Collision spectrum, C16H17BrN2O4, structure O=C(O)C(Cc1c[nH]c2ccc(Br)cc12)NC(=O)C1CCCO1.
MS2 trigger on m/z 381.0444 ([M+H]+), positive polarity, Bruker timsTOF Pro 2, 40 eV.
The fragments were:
71.0510 241
143.0743 191
158.0853 684
187.0631 280
207.9766 611
223.9712 949
237.0032 999
265.9817 723
CCS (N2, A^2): 173.3
